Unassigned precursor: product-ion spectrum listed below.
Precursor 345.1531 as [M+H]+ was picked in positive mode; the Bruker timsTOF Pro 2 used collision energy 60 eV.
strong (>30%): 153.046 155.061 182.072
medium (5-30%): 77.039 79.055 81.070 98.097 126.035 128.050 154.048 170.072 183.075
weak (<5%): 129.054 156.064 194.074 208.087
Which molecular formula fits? C18H18F2N4O
Q: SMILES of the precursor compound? CC1CC(CNc2nc3ccccc3cc2C#N)CN1C(=O)C(F)F
Which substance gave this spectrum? 2-({[1-(2,2-difluoroacetyl)-5-methylpyrrolidin-3-yl]methyl}amino)quinoline-3-carbonitrile
